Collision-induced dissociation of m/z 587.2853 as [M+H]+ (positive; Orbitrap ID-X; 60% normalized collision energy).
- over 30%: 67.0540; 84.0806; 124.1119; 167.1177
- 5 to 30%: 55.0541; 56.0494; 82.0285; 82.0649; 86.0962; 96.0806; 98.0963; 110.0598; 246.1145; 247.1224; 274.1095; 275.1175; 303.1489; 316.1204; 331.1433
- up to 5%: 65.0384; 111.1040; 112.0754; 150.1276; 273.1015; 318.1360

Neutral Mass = 586.2791
Precursor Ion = C33H39N4O6+
Fragments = 167.1177 C9H15N2O+, 124.1119 C8H14N+, 110.0598 C6H8NO+, 84.0806 C5H10N+, 67.0540 C5H7+
Diagnostic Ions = 84.0806 = tetrahydropyridinium (piperidine type)
Formula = C33H38N4O6
Rdbe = 17
Class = Alkaloids and derivatives > Camptothecins
Np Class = Alkaloids / Tryptophan alkaloids
Groups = lactone; alcohol; tertiary amine; carbamate; benzene ring; pyridine; piperidine
Smiles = CCc1c2c(nc3ccc(OC(=O)N4CCC(N5CCCCC5)CC4)cc13)-c1cc3c(c(=O)n1C2)COC(=O)C3(O)CC
Name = irinotecan
